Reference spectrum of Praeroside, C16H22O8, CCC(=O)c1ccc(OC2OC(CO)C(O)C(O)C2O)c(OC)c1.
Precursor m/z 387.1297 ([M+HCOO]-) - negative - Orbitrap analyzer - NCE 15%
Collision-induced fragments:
mz                    relative abundance %  Ion
-----------------------------------------------------------------
44.998                64                    CHO2-
179.071               100                   C10H11O3-
207.050               7
387.129               10
